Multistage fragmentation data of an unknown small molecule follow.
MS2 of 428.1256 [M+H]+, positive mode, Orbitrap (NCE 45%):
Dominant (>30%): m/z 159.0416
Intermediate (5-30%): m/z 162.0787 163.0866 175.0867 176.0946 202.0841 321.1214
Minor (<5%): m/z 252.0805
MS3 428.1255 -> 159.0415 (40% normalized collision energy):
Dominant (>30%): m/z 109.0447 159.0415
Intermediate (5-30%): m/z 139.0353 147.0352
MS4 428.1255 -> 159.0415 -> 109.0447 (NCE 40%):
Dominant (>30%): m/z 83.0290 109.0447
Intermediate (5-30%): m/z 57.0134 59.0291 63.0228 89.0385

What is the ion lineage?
C19H21F3N3O3S+ -(C11H15N3O3S)-> C8H6F3+ -(CF2)-> C7H6F+
FORMULA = C19H20F3N3O3S
SMILES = Cc1nn(CCNS(=O)(=O)Cc2ccc(C(F)(F)F)cc2)c(C)c1-c1ccco1
